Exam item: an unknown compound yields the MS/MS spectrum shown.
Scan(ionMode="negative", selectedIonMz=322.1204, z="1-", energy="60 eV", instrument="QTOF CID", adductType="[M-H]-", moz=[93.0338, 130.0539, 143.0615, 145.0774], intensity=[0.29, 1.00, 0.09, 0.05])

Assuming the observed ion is [M-H]-, M is 322.1204 + 1.0073 = 323.1277 Da.
Formula: C18H17N3O3, +2.1 ppm, RDBE 12 (one of 43 candidates at 10 ppm).
Product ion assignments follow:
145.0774 C9H9N2-, loss of C9H7NO3
143.0615 C9H7N2-, loss of C9H9NO3
130.0539 C8H6N2-, loss of C10H10NO3
93.0338 C6H5O-, loss of C12H11N3O2
Substructure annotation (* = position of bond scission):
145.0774 *Cn1ccc2ccc(N*)cc21
143.0615 *Cn1ccc2ccc(N*)cc21
130.0539 *Nc1ccc2ccn(*)c2c1
93.0338 *c1ccccc1O
Match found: C18H17N3O3 / CNC(=O)Cn1ccc2ccc(NC(=O)c3ccccc3O)cc21
